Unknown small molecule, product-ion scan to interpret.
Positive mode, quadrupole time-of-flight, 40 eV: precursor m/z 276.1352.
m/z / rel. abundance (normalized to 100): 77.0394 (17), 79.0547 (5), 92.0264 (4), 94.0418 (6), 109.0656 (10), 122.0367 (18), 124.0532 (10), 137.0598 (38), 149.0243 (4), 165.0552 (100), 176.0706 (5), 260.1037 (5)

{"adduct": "[M+H]+", "formula": "C14H17N3O3", "smiles": "CCn1cc(NC(=O)c2ccc(OC)c(OC)c2)cn1", "name": "N-(1-ethyl-1H-pyrazol-4-yl)-3,4-dimethoxybenzamide"}
